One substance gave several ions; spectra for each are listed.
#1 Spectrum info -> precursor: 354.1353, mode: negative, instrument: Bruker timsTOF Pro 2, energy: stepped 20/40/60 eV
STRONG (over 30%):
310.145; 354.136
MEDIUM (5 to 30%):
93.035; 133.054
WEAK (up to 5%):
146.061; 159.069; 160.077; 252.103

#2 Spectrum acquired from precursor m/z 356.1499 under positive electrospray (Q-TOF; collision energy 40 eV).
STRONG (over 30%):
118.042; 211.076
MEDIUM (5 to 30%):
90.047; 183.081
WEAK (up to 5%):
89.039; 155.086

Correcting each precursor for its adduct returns 355.1426 from 354.1353 as [M-H]-; 355.1426 from 356.1499 as [M+H]+.
Q: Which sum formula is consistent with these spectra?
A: C20H21NO5
Q: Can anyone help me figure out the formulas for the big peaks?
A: from the [M+H]+ precursor, 211.076 C14H11O2+; 183.081 C13H11O+; 155.086 C12H11+; 118.042 C8H6O+; 90.047 C7H6+
Q: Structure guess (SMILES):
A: O=C(O)CC1COCCN1C(=O)c1ccc(COc2ccccc2)cc1
